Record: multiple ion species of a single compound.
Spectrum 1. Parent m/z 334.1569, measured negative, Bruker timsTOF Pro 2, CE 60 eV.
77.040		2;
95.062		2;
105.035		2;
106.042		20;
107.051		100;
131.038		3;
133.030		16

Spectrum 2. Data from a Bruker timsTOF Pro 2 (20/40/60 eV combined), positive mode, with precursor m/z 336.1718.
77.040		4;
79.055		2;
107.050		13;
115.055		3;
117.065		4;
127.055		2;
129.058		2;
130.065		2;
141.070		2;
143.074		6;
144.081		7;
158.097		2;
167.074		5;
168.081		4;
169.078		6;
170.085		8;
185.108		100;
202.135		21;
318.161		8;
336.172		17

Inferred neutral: 335.1642 from 334.1569 as [M-H]-, 335.1645 from 336.1718 as [M+H]+
What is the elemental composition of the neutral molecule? C20H21N3O2
For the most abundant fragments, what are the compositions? from the [M+H]+ precursor, 318.161 C20H20N3O+, 202.135 C12H16N3+, 185.108 C12H13N2+, 170.085 C11H10N2+, 107.050 C7H7O+
Deduced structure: Cc1cc(C)n(-c2ccccc2CNC(=O)Cc2ccccc2O)n1
Name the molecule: N-{[2-(3,5-dimethyl-1H-pyrazol-1-yl)phenyl]methyl}-2-(2-hydroxyphenyl)acetamide
